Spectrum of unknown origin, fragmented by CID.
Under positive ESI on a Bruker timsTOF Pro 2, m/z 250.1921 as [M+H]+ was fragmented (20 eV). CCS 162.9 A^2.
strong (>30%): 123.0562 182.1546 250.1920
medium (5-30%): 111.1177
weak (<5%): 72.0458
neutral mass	249.1841
formula	C14H23N3O
name	N-(2,3-dimethylcyclohexyl)-3-(1H-pyrazol-1-yl)propanamide
smiles	CC1CCCC(NC(=O)CCn2cccn2)C1C
